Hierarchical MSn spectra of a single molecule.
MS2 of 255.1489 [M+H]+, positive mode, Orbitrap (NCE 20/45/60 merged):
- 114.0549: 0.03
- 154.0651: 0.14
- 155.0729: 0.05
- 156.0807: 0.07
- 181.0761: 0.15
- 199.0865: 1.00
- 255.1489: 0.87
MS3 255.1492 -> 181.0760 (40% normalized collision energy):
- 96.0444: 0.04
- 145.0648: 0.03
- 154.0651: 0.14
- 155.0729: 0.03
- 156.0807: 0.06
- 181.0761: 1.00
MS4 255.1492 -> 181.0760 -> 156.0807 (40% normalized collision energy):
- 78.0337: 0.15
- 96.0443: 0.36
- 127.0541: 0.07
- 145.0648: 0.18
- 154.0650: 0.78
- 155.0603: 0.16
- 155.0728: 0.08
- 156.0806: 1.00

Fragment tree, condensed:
C16H19N2O+ -(C4H10O)-> C12H9N2+
What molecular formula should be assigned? C16H18N2O
Translate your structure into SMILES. c1(-c2ccncc2)cccc(C(=O)NC(C)(C)C)c1
